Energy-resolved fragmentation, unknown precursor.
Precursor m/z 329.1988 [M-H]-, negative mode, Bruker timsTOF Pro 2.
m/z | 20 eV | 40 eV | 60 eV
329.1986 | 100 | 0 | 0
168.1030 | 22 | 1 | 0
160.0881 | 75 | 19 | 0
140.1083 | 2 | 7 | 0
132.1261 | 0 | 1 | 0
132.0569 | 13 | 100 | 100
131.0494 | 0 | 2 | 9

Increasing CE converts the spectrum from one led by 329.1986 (C18H25N4O2-) to one led by 132.0569 (C7H6N3-).
Main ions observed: 168.1030 C9H14NO2-; 160.0881 C9H10N3-; 132.0569 C7H6N3-
Anyone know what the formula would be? C18H26N4O2
Annotation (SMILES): C(=O)(NCCCC(=O)Nc1nc2ccccc2n1CC)C(C)(C)C
Compound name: 4-(2,2-dimethylpropanamido)-N-(1-ethyl-1H-1,3-benzodiazol-2-yl)butanamide
